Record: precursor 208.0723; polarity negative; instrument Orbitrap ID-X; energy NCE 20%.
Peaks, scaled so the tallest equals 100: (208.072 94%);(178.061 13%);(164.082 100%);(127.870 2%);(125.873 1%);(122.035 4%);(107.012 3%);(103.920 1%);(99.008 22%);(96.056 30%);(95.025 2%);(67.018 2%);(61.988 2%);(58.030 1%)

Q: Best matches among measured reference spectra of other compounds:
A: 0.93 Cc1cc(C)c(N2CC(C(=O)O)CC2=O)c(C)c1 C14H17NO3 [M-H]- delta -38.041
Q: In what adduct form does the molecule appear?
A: [M-H]-
Q: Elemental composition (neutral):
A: C9H11N3O3
Q: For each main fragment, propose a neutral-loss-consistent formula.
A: 178.061 C8H8N3O2-; 164.082 C8H10N3O-; 122.035 C5H4N3O-; 99.008 C4H3O3-; 96.056 C4H6N3-
Q: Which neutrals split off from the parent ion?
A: CH2O (formaldehyde) to 178.061; CO2 (carbon dioxide) to 164.082
Q: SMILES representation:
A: Cn1cc(N2CC(C(=O)O)CC2=O)cn1
